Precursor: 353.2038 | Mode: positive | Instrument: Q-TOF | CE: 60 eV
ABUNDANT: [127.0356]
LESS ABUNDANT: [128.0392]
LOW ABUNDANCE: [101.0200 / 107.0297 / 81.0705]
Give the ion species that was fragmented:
[M+H]+
Monoisotopic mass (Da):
352.1962
Neutral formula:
C19H26F2N2O2
Major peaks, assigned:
127.0356 C7H5F2+, 107.0297 C7H4F+
Functional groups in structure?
amide; tertiary amine; benzene ring; piperidine; aryl fluoride
Predicted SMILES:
CC1CC(C(=O)NC2CCN(Cc3ccc(F)c(F)c3)CC2)CCO1
Known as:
N-{1-[(3,4-difluorophenyl)methyl]piperidin-4-yl}-2-methyloxane-4-carboxamide
